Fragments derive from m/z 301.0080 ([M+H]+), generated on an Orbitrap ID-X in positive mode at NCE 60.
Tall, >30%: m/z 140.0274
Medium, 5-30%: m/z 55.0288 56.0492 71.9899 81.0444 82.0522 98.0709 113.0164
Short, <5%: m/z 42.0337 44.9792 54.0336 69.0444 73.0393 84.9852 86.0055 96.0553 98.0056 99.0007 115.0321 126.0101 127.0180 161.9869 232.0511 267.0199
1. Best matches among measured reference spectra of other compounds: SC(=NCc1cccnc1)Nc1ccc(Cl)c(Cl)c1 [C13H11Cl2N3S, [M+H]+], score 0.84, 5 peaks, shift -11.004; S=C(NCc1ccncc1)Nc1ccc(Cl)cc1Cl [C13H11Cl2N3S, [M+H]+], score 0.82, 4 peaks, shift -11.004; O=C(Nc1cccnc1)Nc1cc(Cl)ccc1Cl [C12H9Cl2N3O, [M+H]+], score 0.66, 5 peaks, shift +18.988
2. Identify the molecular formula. C11H10Cl2N4S
3. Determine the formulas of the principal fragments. 161.9869 C6H6Cl2N+, 140.0274 C5H6N3S+, 127.0180 C6H6ClN+, 113.0164 C4H5N2S+, 99.0007 C3H3N2S+, 98.0709 C4H8N3+, 82.0522 C4H6N2+, 81.0444 C4H5N2+
4. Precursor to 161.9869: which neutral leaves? C5H5N3S
5. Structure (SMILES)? Cc1cc2n(n1)SC(Nc1cc(Cl)ccc1Cl)N2
